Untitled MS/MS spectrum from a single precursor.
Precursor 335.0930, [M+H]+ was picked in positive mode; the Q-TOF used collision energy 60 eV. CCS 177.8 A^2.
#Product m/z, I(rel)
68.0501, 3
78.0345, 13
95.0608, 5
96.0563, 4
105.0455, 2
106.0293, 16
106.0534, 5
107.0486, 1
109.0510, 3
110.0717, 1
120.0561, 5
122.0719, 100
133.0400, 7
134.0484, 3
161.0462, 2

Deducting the [M+H]+ adduct from the precursor gives 335.0930 - 1.0073 = 334.0857 Da.
Taking C13H14N6O3S from the 97 candidates at 10 ppm (+2.7 ppm error, RDBE 10).
Formulas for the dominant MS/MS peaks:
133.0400 C7H5N2O+, loss of C6H10N4O2S
122.0719 C6H8N3+, loss of C7H7N3O3S
120.0561 C6H6N3+, loss of C7H9N3O3S
106.0534 C6H6N2+, loss of C7H9N4O3S
95.0608 C5H7N2+, loss of C8H8N4O3S
Substructure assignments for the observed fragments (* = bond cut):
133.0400 *c1cnc2onc(C)c2c1
122.0719 *C1CCCn2ncnc21
120.0561 *C1CCCn2ncnc21
The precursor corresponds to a C13H14N6O3S species with structure Cc1noc2ncc(S(=O)(=O)NC3CCCn4ncnc43)cc12.
